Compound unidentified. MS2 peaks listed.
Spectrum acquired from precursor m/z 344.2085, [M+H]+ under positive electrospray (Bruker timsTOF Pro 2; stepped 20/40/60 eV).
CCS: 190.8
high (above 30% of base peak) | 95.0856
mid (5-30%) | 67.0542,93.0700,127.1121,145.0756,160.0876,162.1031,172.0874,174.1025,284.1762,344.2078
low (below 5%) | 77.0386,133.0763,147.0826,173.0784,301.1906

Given [M+H]+, one obtains M = 344.2085 - 1.0073 = 343.2012 Da.
Q: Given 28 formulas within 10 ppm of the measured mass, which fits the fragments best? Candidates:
C9H27FN9O2P +0.8 ppm, 86%
C18H25N5O2 +1.2 ppm, 96%
C16H30N3O3P -3.7 ppm, 81%
C16H24F3N5 +8.3 ppm, 80%
C13H23F2N9 -9.4 ppm, 89%
The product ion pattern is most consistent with C18H25N5O2 (mass error +1.2 ppm, RDBE 9).
Product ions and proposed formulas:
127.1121 C8H15O+, loss of C10H11N5O
95.0856 C7H11+, loss of C11H15N5O2
93.0700 C7H9+, loss of C11H17N5O2
67.0542 C5H7+, loss of C13H19N5O2
Verdict: c1cc(C)c(-n2nnnc2C)cc1NC(=O)C1(CCOC)CCCC1 (formula C18H25N5O2).
